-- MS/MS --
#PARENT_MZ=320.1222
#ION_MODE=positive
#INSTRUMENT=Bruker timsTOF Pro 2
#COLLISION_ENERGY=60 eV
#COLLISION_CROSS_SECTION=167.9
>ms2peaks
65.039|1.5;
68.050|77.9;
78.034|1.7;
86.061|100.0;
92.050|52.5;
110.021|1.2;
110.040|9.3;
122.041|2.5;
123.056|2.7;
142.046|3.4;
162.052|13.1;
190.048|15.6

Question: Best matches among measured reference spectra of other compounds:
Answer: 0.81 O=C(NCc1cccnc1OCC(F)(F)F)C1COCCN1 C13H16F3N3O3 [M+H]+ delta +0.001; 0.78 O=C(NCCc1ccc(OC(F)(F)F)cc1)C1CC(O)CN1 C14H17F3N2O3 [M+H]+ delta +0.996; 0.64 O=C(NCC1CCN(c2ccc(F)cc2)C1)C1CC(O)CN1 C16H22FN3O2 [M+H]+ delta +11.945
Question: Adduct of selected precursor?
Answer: [M+H]+
Question: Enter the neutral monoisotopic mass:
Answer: 319.1144
Question: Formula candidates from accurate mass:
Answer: C13H16F3N3O3 (+1.7 ppm), C11H18F5N3S (+2.4 ppm), C10H17N5O7 (+6.7 ppm), C12H18FN3O6 (-9.5 ppm); 47 CHNOPSFCl formulas within 10 ppm
Question: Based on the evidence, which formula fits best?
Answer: C13H16F3N3O3
Question: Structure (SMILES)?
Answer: O=C(NCc1cccnc1OCC(F)(F)F)C1CC(O)CN1
